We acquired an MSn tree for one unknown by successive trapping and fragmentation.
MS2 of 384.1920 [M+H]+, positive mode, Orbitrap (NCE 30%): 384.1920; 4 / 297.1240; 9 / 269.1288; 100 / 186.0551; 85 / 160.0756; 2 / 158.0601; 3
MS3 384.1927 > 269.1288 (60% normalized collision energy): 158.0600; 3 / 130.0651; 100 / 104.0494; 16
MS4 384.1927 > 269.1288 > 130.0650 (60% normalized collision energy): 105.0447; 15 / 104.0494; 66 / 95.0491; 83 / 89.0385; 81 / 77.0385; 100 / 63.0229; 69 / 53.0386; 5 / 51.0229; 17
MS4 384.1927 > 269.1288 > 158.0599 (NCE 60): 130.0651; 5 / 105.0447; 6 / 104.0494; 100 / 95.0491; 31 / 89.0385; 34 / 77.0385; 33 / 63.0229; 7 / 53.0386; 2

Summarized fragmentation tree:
C21H26N3O4+ -(C5H9NO2)-> C16H17N2O2+ -(C7H9NO2)-> C9H8N+
C21H26N3O4+ -(C5H9NO2)-> C16H17N2O2+ -(C6H9NO)-> C10H8NO+
Question: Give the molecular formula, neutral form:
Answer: C21H25N3O4
Question: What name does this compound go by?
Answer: 4-[1-(4-methyl-2-phenyl-1,3-oxazole-5-carbonyl)piperidine-2-carbonyl]morpholine
Question: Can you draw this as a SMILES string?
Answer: Cc1nc(-c2ccccc2)oc1C(=O)N1CCCCC1C(=O)N1CCOCC1
